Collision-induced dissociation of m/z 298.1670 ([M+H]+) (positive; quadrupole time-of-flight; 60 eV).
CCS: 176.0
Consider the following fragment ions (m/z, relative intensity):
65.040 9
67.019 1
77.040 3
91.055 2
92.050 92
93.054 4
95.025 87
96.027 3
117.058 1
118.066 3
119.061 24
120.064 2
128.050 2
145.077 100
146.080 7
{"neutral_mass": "297.1590", "formula": "C16H19N5O", "rdbe": "10", "groups": "amide, benzene ring, imidazole, pyrazole", "smiles": "CC(NC(=O)c1ccnn1C(C)C)c1nc2ccccc2[nH]1"}
